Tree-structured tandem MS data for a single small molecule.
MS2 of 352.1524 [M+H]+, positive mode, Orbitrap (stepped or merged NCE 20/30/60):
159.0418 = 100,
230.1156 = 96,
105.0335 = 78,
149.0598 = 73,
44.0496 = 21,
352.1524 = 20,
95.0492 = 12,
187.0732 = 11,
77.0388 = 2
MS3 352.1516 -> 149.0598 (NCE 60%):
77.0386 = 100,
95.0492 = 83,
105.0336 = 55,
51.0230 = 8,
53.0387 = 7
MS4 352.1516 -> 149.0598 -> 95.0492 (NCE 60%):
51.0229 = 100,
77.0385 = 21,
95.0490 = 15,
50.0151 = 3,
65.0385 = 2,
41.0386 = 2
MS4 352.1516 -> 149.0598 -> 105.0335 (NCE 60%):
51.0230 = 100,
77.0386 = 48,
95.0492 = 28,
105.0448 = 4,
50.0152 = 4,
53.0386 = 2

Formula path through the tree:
C19H21F3NO2+ -(C10H12F3N)-> C9H9O2+ -(C3H2O)-> C6H7O+
C19H21F3NO2+ -(C10H12F3N)-> C9H9O2+ -(C2H4O)-> C7H5O+
FORMULA: C19H20F3NO2
SMILES: CC(Cc1cccc(C(F)(F)F)c1)NCCOC(=O)c1ccccc1
NAME: benfluorex
